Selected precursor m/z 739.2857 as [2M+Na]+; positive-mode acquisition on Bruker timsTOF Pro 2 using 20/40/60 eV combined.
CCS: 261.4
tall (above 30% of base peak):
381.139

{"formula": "C20H20F2N2O2", "precursor_ion": "C40H40F4N4NaO4+"}
